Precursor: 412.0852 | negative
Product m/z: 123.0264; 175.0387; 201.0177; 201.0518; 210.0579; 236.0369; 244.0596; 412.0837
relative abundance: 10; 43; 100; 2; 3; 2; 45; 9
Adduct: [M-H]-
Neutral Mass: 413.0933
Formula: C21H19NO6S
Smiles: C(CSCc1ccccc1)(NC(=O)Cc1cc(=O)oc2cc(O)ccc12)C(=O)O
Name: EiM07-29661
Instrument: Orbitrap ID-X
Collision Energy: NCE 15%
